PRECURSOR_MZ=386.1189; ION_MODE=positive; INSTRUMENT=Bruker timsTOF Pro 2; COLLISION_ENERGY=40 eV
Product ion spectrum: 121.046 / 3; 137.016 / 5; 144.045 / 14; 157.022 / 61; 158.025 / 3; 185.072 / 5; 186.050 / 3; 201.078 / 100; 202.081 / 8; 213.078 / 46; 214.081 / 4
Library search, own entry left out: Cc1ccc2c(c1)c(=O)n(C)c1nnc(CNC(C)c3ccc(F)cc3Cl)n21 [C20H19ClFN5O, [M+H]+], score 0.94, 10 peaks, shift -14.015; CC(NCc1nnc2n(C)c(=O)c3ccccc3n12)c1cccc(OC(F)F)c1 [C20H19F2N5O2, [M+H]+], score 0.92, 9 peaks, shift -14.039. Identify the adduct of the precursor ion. [M+H]+. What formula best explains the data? C19H17ClFN5O. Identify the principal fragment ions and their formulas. 213.078 C11H9N4O+, 201.078 C10H9N4O+, 157.022 C8H7ClF+. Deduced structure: CC(NCc1nnc2n(C)c(=O)c3ccccc3n12)c1c(F)cccc1Cl. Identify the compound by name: 1-({[1-(2-chloro-6-fluorophenyl)ethyl]amino}methyl)-4-methyl-4H,5H-[1,2,4]triazolo[4,3-a]quinazolin-5-one.
